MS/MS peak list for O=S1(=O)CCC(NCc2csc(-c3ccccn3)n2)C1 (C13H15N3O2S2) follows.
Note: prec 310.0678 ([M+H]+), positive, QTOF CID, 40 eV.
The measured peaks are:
Peak m/z	I
70.996	12
105.045	18
175.033	100
CCS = 163.3
